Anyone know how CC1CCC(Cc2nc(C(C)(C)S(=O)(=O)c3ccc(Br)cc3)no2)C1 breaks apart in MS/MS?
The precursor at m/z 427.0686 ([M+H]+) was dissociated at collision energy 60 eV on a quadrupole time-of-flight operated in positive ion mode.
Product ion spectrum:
mid-size peaks, 5-30% at m/z 69.0706; 77.0384; 79.0539; 83.0612; 95.0853; 96.0031; 125.0711.
big peaks, above 30% of base peak at m/z 81.0700; 97.1017; 202.9168; 207.1500.
CCS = 193.3
